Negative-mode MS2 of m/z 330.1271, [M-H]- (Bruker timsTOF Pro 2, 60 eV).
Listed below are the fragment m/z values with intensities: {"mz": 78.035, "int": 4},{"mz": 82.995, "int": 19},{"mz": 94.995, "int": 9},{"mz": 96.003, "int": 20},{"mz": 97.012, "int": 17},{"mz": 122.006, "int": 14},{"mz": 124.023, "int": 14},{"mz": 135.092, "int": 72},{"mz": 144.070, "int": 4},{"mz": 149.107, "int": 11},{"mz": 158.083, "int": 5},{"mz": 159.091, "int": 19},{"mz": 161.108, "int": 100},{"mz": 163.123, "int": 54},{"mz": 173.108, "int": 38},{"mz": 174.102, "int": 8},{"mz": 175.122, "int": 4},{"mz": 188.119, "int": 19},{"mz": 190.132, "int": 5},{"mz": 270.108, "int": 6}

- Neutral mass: 331.1354
- Give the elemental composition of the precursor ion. C17H20N3O2S-
- Which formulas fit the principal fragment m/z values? 188.119 C11H14N3-, 173.108 C11H13N2-, 163.123 C10H15N2-, 161.108 C10H13N2-, 159.091 C10H11N2-, 135.092 C8H11N2-, 96.003 C5H4S-, 82.995 C4H3S-
- State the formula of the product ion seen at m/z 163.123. C10H15N2-
- Which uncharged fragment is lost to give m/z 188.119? C6H6O2S
- Give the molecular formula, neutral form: C17H21N3O2S
- In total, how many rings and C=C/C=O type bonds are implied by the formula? 9
- Which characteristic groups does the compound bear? carboxylic acid, tertiary amine, thiophene, pyrimidine
- Identify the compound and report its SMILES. CC(C)(C)c1ncc2c(n1)CCN(Cc1csc(C(=O)O)c1)C2
- Library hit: 4-({2-tert-butyl-5H,6H,7H,8H-pyrido[4,3-d]pyrimidin-6-yl}methyl)thiophene-2-carboxylic acid
